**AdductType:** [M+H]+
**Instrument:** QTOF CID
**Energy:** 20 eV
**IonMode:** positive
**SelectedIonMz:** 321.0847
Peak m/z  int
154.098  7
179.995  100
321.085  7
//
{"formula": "C14H16N4OS2", "fragments": "179.995 C8H6NS2+; 154.098 C7H12N3O+", "smiles": "O=C1NCC2CN(Cc3cnc(-c4cccs4)s3)CCN12"}
